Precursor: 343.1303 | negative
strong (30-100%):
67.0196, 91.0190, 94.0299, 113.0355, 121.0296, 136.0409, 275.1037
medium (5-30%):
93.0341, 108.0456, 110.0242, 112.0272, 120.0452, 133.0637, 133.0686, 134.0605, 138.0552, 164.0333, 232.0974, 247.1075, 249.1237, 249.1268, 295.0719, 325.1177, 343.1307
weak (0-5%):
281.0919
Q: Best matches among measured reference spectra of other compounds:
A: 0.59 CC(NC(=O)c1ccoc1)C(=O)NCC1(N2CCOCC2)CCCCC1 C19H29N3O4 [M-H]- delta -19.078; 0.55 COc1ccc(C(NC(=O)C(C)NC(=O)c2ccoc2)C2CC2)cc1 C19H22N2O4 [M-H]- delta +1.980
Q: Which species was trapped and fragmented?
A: [M-H]-
Q: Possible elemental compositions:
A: C18H20N2O5 (+1.0 ppm), C14H24F3O4P (+3.3 ppm), C13H29ClN2O2S2 (+4.9 ppm), C13H26FO7P (-7.1 ppm), C15H24N2O5S (-8.8 ppm); 72 CHNOPSFCl formulas within 10 ppm
Q: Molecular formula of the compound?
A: C18H20N2O5
Q: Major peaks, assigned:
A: 275.1037 C14H15N2O4-, 164.0333 C8H6NO3-, 136.0409 C7H6NO2-, 121.0296 C7H5O2-, 113.0355 C4H5N2O2-, 94.0299 C5H4NO-, 91.0190 C6H3O-, 67.0196 C4H3O-
Q: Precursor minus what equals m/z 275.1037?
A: C4H4O
Q: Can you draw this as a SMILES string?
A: CC(NC(=O)c1ccoc1)C(=O)NC(C)(C)c1ccc2c(c1)OCO2
Q: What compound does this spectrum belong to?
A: N-[2-(1,3-dioxaindan-5-yl)propan-2-yl]-2-[(furan-3-yl)formamido]propanamide
Q: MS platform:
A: Bruker timsTOF Pro 2
Q: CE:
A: 40 eV
Q: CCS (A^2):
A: 183.6
